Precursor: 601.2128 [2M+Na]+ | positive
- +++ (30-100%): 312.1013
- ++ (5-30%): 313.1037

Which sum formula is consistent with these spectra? C16H16FNO3
Instrument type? Bruker timsTOF Pro 2
Which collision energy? stepped 20/40/60 eV
Collision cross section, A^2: 231.5
